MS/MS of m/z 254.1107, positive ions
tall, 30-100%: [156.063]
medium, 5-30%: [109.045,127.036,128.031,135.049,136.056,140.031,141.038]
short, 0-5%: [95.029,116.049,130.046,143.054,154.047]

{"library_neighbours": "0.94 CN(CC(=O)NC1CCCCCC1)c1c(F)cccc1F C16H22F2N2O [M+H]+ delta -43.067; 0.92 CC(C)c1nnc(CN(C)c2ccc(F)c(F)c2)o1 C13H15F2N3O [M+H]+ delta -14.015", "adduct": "[M+H]+", "formula": "C12H13F2N3O", "fragments": "156.063 C8H8F2N+, 141.038 C7H5F2N+, 109.045 C7H6F+", "groups": "amide, aniline nitrogen, nitrile, benzene ring, aryl fluoride", "name": "N-(2-cyanoethyl)-2-[(2,6-difluorophenyl)(methyl)amino]acetamide", "smiles": "CN(CC(=O)NCCC#N)c1c(F)cccc1F", "instrument": "Bruker timsTOF Pro 2", "collision_energy": "40 eV", "ccs": "150.5"}
